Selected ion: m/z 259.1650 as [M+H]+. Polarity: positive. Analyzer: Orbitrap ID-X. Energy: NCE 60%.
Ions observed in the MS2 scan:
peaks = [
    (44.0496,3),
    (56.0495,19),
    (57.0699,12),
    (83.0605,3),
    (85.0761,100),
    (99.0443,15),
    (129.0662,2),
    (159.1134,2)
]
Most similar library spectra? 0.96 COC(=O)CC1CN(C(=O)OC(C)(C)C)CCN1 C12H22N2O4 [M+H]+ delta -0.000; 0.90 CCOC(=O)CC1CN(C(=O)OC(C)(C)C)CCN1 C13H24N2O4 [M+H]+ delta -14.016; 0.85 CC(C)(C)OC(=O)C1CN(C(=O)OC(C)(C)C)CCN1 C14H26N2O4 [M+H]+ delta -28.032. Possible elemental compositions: C12H22N2O4 (-0.9 ppm), C13H23FN2S (+4.4 ppm). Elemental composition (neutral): C12H22N2O4. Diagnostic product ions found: 57.0699 = butyl cation. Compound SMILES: CC(C)(C)OC(=O)N1CCNCC1CC(=O)OC.
